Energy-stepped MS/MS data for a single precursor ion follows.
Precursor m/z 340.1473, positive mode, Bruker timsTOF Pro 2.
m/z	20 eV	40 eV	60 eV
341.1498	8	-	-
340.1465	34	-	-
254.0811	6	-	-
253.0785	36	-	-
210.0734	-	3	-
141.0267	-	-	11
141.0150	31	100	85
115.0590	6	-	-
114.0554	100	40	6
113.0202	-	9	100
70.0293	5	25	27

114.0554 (C5H8NO2+) dominates at low energy and 113.0202 (C6H3F2+) at high energy.
Adduct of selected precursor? [M+H]+. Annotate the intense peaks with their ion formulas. 253.0785 C12H11F2N2O2+; 141.0150 C7H3F2O+; 114.0554 C5H8NO2+; 113.0202 C6H3F2+; 70.0293 C3H4NO+. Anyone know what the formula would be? C16H19F2N3O3. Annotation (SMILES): O=C(c1ccc(F)c(F)c1)N1CCN(C(=O)N2CCOCC2)CC1.
